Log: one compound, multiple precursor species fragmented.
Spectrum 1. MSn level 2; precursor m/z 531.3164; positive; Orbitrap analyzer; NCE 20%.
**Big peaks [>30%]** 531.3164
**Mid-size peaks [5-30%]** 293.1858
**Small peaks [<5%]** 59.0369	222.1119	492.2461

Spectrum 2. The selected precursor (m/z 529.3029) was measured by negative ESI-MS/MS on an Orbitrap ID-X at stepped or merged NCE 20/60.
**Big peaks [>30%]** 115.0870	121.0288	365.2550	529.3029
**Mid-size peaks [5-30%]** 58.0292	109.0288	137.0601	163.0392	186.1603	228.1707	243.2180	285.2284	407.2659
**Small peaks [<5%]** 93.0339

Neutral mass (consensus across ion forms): 530.3091 from 531.3164 as [M+H]+, 530.3102 from 529.3029 as [M-H]-
- Give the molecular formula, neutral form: C28H42N4O6
- Assign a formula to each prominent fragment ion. from the [M+H]+ precursor, 293.1858 C16H25N2O3+
- Which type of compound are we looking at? Phenols
- Identified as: Kukoamine B
- Identify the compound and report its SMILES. NCCCN(CCCCNCCCNC(=O)CCc1ccc(O)c(O)c1)C(=O)CCc1ccc(O)c(O)c1
- Natural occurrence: Solanum tuberosum, Lycium chinense
